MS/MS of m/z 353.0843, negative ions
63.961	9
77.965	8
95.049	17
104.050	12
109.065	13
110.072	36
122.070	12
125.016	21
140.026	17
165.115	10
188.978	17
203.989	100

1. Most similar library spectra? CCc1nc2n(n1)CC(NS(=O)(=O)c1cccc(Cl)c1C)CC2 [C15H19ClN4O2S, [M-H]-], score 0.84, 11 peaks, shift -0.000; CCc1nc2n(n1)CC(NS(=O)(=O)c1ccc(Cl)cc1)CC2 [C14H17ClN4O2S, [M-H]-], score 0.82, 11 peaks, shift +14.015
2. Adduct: [M-H]-
3. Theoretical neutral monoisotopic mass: 354.0917
4. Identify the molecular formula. C15H19ClN4O2S
5. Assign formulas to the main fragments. 203.989 C7H7ClNO2S-; 125.016 C7H6Cl-; 110.072 C5H8N3-
6. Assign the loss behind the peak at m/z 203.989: C8H11N3
7. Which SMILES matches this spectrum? CCc1nc2n(n1)CC(NS(=O)(=O)c1ccc(C)c(Cl)c1)CC2
8. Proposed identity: 3-chloro-N-{2-ethyl-5H,6H,7H,8H-[1,2,4]triazolo[1,5-a]pyridin-6-yl}-4-methylbenzene-1-sulfonamide
9. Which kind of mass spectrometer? Bruker timsTOF Pro 2
10. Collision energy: 60 eV
11. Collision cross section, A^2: 185.7
